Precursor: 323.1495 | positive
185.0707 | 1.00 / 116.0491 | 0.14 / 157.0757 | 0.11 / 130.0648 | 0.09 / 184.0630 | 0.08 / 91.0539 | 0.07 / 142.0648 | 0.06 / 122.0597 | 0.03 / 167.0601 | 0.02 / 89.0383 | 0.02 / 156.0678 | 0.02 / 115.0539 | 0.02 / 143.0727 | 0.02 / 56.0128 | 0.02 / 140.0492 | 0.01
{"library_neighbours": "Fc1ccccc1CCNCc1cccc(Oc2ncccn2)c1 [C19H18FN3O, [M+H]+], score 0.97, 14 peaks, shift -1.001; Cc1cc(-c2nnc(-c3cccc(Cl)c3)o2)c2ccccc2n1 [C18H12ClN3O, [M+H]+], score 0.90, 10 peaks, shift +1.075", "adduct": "[M+H]+", "formula": "C18H18N4O2", "fragments": "185.0707 C11H9N2O+, 184.0630 C11H8N2O+, 157.0757 C10H9N2+, 130.0648 C9H8N+, 116.0491 C8H6N+", "instrument": "Orbitrap ID-X", "collision_energy": "60% (normalized)"}
